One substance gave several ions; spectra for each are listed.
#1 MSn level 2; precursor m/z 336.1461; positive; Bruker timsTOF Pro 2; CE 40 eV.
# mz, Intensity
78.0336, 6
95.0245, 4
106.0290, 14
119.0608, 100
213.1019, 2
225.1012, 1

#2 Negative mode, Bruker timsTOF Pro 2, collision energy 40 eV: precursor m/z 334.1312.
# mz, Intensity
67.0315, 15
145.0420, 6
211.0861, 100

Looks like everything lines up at 335.1388 from 336.1461 as [M+H]+, 335.1385 from 334.1312 as [M-H]- neutral.
What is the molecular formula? C18H17N5O2. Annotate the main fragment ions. from the [M+H]+ precursor, 119.0608 C7H7N2+; 106.0290 C6H4NO+; 95.0245 C4H3N2O+; 78.0336 C5H4N+. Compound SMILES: CN(C(=O)c1ccncc1)c1ccc(CNC(=O)c2cc[nH]n2)cc1.
